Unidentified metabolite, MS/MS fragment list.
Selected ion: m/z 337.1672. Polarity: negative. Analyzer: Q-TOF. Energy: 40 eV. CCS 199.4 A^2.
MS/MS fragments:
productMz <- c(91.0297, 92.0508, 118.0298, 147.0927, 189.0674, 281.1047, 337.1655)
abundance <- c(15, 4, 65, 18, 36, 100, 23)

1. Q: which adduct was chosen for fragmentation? [M-H]-
2. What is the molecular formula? C19H22N4O2
3. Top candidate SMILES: N(CC1CC1)c1ccc(C(=O)Nc2ccc(C(=O)NCC)cc2)cn1
